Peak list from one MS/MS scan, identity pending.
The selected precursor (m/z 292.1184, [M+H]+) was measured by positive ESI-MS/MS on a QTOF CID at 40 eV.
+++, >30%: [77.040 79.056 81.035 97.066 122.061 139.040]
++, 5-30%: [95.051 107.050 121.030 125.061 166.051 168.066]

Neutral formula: C15H17NO5
Inferred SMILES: O=C(O)C1c2ccoc2CCN1C(=O)C1CC2CCC1O2
